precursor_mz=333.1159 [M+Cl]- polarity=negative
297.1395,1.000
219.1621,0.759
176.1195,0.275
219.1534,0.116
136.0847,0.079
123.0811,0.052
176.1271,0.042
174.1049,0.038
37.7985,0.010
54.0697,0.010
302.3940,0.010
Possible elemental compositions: C13H22N4O2S (+0.5 ppm), C21H18N2 (-1.7 ppm), C12H24ClFN2O3 (+1.8 ppm), C11H21F3N4S (+8.7 ppm); 27 CHNOPSFCl formulas within 10 ppm
What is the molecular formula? C13H22N4O2S
Write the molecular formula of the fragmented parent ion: C13H22ClN4O2S-
Which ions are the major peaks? 297.1395 C13H21N4O2S-, 219.1621 C12H19N4-, 176.1195 C10H14N3-
Give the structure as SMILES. CC(C)c1n[nH]c(C2CN(S(C)(=O)=O)CC2C2CC2)n1
MS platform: Bruker timsTOF Pro 2
CE: 20/40/60 eV combined
CCS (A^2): 250.9
